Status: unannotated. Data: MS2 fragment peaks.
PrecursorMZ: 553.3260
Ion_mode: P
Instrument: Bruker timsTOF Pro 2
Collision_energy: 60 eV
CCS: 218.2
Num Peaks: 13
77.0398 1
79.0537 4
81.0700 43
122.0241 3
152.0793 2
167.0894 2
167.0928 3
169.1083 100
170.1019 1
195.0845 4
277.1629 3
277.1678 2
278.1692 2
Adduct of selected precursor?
[2M+H]+
Neutral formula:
C14H20N4O2
Which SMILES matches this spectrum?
O=C(C1CC2CC2C1)N1CCC(c2nc(=O)[nH][nH]2)CC1
Identity:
5-{1-[(1R,3r,5S)-bicyclo[3.1.0]hexane-3-carbonyl]piperidin-4-yl}-2,3-dihydro-1H-1,2,4-triazol-3-one
